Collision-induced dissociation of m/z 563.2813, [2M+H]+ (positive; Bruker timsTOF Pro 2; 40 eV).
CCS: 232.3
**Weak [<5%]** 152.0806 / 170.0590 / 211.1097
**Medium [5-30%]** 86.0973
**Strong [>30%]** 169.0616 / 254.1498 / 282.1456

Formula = C13H19N3O4
Name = 4-(3-methoxy-1,2-oxazole-5-carbonyl)-3-(2-methylpropyl)piperazin-2-one
Smiles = COc1cc(C(=O)N2CCNC(=O)C2CC(C)C)on1
